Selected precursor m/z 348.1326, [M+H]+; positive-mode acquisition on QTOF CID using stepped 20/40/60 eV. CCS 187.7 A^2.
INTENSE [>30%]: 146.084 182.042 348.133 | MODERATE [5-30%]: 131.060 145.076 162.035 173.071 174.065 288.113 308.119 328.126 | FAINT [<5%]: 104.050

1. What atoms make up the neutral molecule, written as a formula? C18H16F3N3O
2. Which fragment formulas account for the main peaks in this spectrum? 328.126 C18H16F2N3O+, 308.119 C18H15FN3O+, 288.113 C18H14N3O+, 182.042 C9H6F2NO+, 173.071 C10H9N2O+, 162.035 C9H5FNO+, 146.084 C9H10N2+, 145.076 C9H9N2+
3. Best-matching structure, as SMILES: Cc1ccc(NC(=O)c2ccc3c(c2)nc(C)n3C)cc1C(F)(F)F
